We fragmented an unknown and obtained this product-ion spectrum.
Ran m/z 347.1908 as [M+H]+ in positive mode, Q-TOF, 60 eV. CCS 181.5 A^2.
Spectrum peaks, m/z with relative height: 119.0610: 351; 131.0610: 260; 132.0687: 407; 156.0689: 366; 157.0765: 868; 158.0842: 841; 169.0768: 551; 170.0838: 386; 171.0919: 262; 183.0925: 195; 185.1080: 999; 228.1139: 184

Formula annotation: C18H26N4OS. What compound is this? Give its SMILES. c1cccc2[nH]c(C3CCN(C(=O)NC(CC)CSC)CC3)nc12.
